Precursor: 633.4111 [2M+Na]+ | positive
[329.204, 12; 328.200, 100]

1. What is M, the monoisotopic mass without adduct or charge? 305.2103
2. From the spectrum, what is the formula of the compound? C17H27N3O2
3. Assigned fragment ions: 328.200 C17H27N3NaO2+
4. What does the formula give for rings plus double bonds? 6
5. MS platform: Bruker timsTOF Pro 2
6. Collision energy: 40 eV
7. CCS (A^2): 277.7
